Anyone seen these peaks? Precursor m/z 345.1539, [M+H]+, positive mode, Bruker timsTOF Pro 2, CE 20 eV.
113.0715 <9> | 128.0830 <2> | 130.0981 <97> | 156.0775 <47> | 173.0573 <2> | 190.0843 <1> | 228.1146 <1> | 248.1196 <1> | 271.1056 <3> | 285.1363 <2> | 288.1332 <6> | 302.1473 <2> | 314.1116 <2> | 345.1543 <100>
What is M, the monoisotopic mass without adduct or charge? 344.1460. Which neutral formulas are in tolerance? C16H24O8 (-1.4 ppm), C15H19F3N4O2 (+1.8 ppm), C17H25FO4S (+2.5 ppm), C14H21FN4O5 (-8.6 ppm); 65 CHNOPSFCl formulas within 10 ppm. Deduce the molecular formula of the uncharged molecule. C15H19F3N4O2. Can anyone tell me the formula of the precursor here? C15H20F3N4O2+. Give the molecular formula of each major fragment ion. 156.0775 C6H10N3O2+, 130.0981 C5H12N3O+, 113.0715 C5H9N2O+. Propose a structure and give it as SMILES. CNC(=O)NC1CN(C(=O)NCCc2ccc(C(F)(F)F)cc2)C1. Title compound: 3-[(methylcarbamoyl)amino]-N-{2-[4-(trifluoromethyl)phenyl]ethyl}azetidine-1-carboxamide.
